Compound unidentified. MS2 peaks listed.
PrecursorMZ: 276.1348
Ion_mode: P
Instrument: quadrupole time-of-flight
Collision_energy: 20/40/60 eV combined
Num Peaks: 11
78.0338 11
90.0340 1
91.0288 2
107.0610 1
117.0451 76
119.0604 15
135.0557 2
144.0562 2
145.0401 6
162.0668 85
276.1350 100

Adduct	[M+H]+
Formula	C14H17N3O3
Smiles	c1cnc2ccc(C(=O)NC(C)(C)CCC(=O)O)cn12
